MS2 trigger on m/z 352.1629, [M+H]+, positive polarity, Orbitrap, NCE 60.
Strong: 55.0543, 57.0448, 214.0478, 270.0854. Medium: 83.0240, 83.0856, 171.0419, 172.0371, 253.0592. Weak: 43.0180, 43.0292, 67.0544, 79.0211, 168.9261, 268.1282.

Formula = C18H20F3N3O
Smiles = COc1cc(-c2ccc(C(F)(F)F)cc2)nc(NC2CCCCC2)n1
